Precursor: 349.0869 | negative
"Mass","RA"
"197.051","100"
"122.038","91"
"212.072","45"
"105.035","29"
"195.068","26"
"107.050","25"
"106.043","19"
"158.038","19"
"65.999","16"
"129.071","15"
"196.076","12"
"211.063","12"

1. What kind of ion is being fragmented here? [M-H]-
2. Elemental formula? C16H18N2O5S
3. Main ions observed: 107.050 C7H7O-, 106.043 C7H6O-, 105.035 C7H5O-
4. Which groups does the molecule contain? amide, phenol, aniline nitrogen, sulfonamide, benzene ring
5. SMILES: CNC(=O)COc1cccc(NS(=O)(=O)c2cc(C)ccc2O)c1
6. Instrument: Bruker timsTOF Pro 2
7. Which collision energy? 60 eV
8. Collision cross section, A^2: 179.6
